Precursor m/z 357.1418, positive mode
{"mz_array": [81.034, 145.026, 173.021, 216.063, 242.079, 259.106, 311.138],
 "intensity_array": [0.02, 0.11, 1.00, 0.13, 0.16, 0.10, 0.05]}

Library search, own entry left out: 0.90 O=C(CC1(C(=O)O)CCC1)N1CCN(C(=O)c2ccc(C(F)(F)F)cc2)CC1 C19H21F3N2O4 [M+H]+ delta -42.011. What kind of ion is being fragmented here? [M+H]+. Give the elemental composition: C17H19F3N2O3. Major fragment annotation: 259.106 C12H14F3N2O+, 242.079 C12H11F3NO+, 216.063 C10H9F3NO+, 173.021 C8H4F3O+, 145.026 C7H4F3+. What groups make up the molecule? carboxylic acid, amide, tertiary amine, benzene ring, piperazine, trifluoromethyl. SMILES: O=C(O)C(C1CC1)N1CCN(C(=O)c2cccc(C(F)(F)F)c2)CC1. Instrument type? Bruker timsTOF Pro 2. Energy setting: 40 eV. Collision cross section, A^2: 186.5.
